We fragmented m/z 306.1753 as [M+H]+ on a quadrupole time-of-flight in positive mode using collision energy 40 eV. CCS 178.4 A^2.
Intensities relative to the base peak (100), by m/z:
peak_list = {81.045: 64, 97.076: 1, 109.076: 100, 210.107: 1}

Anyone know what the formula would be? C15H23N5S
Structure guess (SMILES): CCn1nccc1CNc1nnc(CC2CCCCC2)s1
